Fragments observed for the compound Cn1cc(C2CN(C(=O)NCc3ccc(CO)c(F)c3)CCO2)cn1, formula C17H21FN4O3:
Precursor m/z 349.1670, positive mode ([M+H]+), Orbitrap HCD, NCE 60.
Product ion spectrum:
44.0493 371 / 56.0493 100 / 80.0492 107 / 82.0648 99 / 83.0600 212 / 86.0597 242 / 91.0540 266 / 95.0601 568 / 96.0679 117 / 97.0758 163 / 107.0601 128 / 109.0446 439 / 109.0758 434 / 111.0602 436 / 123.0789 1000 / 124.0866 102 / 125.0707 657 / 127.0863 122 / 150.0661 98 / 168.1131 267
